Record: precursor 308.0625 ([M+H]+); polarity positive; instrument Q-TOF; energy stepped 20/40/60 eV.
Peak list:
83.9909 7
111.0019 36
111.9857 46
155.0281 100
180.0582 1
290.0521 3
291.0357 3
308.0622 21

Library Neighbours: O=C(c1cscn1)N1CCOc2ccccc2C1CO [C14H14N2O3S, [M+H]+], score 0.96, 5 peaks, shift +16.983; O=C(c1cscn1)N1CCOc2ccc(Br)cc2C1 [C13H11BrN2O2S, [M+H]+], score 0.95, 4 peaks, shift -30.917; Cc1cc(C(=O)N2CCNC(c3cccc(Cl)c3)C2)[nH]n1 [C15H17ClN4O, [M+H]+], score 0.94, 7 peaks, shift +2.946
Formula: C14H14ClN3OS
Smiles: O=C(c1cscn1)N1CCNCC1c1cccc(Cl)c1
